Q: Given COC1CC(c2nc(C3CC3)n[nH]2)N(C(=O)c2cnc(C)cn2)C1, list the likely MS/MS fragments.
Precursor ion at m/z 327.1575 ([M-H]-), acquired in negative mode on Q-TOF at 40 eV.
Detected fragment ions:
strong: 118.0407 [C6H4N3-] / 146.0727 [C8H8N3-] / 148.0522 [C7H6N3O-] / 148.0882 [C8H10N3-] / 158.0720 [C9H8N3-] / 173.0832 [C9H9N4-]
medium: 91.0299 [C5H3N2-] / 93.0456 [C5H5N2-] / 109.0424 [C5H5N2O-] / 132.0549 [C7H6N3-] / 134.0719 [C7H8N3-] / 136.0517 [C6H6N3O-] / 147.0804 / 175.0973 [C9H11N4-] / 190.0968 [C10H12N3O-] / 201.0780 [C10H9N4O-]
weak: 105.0451 [C6H5N2-] / 121.0639 / 174.0659 [C9H8N3O-] / 295.1342
Ion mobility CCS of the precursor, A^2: 178.8
